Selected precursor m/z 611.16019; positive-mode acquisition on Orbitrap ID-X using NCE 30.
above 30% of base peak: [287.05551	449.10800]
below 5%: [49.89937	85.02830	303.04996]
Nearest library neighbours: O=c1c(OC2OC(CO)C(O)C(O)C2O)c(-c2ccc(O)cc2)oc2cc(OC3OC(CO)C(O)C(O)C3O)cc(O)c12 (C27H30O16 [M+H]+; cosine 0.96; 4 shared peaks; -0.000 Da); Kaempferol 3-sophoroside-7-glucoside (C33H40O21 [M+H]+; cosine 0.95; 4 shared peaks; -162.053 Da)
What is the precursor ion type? [M+H]+
Mass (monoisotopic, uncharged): 610.1534
What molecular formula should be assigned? C27H30O16
Note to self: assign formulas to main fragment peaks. 449.10800 C21H21O11+; 287.05551 C15H11O6+
Chemotaxonomic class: Flavonoids / Flavonoid glycosides
Name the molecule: Luteolin 3',4'-di-O-beta-D-glucopyranoside
Please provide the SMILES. C1(O)C(Oc2ccc(-c3cc(=O)c4c(O)cc(O)cc4o3)cc2OC2OC(CO)C(O)C(O)C2O)OC(CO)C(O)C1O
